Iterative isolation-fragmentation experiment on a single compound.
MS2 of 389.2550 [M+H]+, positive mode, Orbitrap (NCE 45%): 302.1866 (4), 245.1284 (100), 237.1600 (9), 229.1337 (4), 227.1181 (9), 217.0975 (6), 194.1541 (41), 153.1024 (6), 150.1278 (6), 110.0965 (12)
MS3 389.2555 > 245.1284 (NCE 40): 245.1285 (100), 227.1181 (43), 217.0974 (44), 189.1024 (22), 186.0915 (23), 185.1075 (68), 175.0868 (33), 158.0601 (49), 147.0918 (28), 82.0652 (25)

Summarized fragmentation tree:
C21H33N4O3+ -(C7H16N2O)-> C14H17N2O2+
Question: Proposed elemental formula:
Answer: C21H32N4O3
Question: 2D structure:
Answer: C1CCCCN1c1cc(NC(C)=O)ccc1C(=O)NCCCN1CCOCC1
Question: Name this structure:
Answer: 4-ACETAMIDO-N-[3-(MORPHOLIN-4-YL)PROPYL]-2-(PIPERIDIN-1-YL)BENZAMIDE
